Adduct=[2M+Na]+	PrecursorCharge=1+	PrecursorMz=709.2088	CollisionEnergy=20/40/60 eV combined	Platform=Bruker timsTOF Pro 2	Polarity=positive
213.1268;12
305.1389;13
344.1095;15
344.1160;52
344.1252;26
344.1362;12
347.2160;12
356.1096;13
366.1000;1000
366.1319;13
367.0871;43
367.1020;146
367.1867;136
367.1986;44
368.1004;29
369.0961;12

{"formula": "C16H17N5O2S"}
